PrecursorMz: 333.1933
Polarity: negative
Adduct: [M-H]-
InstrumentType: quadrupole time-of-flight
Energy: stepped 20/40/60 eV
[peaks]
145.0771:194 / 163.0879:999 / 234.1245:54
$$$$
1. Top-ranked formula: C17H26N4O3
2. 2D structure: Cc1cccc(N(CCC(N)=O)CC(=O)NC(=O)NC(C)(C)C)c1
